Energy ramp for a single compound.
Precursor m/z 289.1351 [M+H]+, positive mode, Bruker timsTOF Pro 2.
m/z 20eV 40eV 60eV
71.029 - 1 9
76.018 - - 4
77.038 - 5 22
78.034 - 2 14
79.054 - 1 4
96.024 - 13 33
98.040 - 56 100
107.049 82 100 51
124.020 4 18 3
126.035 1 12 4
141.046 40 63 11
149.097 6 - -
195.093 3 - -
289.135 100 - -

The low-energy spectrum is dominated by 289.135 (C16H18FN2O2+), the high-energy spectrum by 98.040 (C5H5FN+).
{"fragments": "141.046 C6H6FN2O+; 126.035 C6H5FNO+; 124.020 C6H3FNO+; 107.049 C7H7O+; 98.040 C5H5FN+; 96.024 C5H3FN+; 78.034 C5H4N+; 77.038 C6H5+", "formula": "C16H17FN2O2", "smiles": "CC(CCc1ccc(O)cc1)NC(=O)c1cncc(F)c1"}
